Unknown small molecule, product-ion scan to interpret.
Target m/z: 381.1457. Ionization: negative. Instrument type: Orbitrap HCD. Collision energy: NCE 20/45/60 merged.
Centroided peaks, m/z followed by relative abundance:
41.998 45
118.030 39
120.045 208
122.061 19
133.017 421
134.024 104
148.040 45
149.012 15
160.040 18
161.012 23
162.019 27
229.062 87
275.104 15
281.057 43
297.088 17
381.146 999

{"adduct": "[M-H]-", "neutral_mass": "382.1529", "precursor_ion": "C21H21N2O5-", "fragments": "281.057 C15H9N2O4-; 229.062 C12H9N2O3-; 134.024 C7H4NO2-; 133.017 C7H3NO2-; 120.045 C7H6NO-; 118.030 C7H4NO-; 41.998 CNO-", "diagnostic_ions": "41.998 = cyanate", "formula": "C21H22N2O5", "rdbe": "12", "groups": "amide; methoxy; benzene ring", "smiles": "COc1ccccc1CN(CC1CCCO1)C(=O)c1cccc2[nH]c(=O)oc12"}
